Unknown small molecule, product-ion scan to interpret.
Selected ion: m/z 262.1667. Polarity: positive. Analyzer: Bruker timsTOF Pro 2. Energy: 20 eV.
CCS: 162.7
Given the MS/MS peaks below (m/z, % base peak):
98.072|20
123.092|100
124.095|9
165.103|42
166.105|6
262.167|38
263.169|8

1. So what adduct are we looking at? [M+H]+
2. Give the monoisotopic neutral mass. 261.1590
3. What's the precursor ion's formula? C13H20N5O+
4. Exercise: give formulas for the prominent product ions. 165.103 C9H13N2O+, 123.092 C7H11N2+, 98.072 C4H8N3+
5. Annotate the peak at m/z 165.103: C9H13N2O+
6. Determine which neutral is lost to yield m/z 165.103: C4H7N3
7. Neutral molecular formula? C13H19N5O
8. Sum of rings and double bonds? 7
9. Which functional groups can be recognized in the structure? amide, pyrazole
10. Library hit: N-(1-methyl-1H-pyrazol-3-yl)-3-(1,3,5-trimethyl-1H-pyrazol-4-yl)propanamide
11. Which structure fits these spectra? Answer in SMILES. Cc1nn(C)c(C)c1CCC(=O)Nc1ccn(C)n1
